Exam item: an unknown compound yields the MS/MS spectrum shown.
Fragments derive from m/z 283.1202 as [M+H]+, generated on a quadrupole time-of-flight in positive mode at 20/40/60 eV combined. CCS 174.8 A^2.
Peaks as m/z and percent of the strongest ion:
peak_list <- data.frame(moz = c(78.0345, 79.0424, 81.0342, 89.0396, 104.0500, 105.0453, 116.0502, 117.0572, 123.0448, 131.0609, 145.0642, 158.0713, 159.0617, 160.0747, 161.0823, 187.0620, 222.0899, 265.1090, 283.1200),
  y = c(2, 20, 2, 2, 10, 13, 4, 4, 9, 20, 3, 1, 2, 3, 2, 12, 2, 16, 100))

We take [M+H]+, so the intact neutral weighs 283.1202 - 1.0073 = 282.1129 Da.
Of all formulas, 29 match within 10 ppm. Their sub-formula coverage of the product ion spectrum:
C12H15FN4O3 +0.4 ppm, 89%
C8H14N10S +2.0 ppm, 82%
C15H14N4O2 +4.4 ppm, 99%
C10H12F2N8 -8.4 ppm, 79%
C8H11FN10O +9.9 ppm, 93%
Assigning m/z 123.0448 as C7H7O2+ works for C15H14N4O2; the same peak has no subformula in C8H11FN10O.
Final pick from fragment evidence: C15H14N4O2, at +4.4 ppm, RDBE 11.
Top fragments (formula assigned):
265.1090 C15H13N4O+, loss of water (H2O)
187.0620 C9H7N4O+, loss of C6H8O
123.0448 C7H7O2+, loss of C8H8N4
79.0424 C5H5N+, loss of C10H10N3O2
Identified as Cc1cc(C(=O)Nc2cc(-c3cccnc3)n[nH]2)c(C)o1 (molecular formula C15H14N4O2).
